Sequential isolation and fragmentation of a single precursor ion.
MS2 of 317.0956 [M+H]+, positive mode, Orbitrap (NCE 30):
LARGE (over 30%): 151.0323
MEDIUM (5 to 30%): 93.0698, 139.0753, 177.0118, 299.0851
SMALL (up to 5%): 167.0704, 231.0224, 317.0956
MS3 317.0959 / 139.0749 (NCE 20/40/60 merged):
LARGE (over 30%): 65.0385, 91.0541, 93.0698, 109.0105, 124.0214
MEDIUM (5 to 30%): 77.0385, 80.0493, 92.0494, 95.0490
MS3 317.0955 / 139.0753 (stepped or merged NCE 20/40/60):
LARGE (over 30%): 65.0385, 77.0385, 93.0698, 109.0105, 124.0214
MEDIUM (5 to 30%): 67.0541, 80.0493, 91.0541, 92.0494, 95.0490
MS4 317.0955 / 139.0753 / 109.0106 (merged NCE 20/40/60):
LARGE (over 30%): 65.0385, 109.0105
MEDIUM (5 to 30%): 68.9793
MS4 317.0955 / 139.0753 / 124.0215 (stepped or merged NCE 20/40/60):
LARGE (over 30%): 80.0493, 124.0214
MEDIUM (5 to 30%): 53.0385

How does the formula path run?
C16H17N2O3S+, minus C8H6N2OS gives C8H11O2+
C16H17N2O3S+, minus C8H6N2OS gives C8H11O2+
formula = C16H16N2O3S
smiles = CC1=CCC(C(=O)O)C(C(=O)Nc2nc3ccccc3s2)C1
